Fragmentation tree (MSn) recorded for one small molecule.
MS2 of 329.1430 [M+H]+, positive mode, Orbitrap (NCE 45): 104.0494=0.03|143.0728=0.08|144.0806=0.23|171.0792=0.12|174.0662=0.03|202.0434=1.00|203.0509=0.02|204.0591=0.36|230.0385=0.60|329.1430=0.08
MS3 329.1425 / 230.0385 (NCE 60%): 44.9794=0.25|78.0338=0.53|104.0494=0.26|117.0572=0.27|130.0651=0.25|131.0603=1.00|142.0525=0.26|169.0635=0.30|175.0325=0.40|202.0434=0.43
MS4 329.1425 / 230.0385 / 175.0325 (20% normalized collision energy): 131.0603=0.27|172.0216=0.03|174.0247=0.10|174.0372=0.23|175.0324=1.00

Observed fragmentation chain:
C17H21N4OS+, minus C6H13N gives C11H8N3OS+, minus C2HNO gives C9H7N2S+
1. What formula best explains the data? C17H20N4OS
2. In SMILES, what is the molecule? O=C(CSc1ccc(-c2ccncc2)nn1)NC1CCCCC1
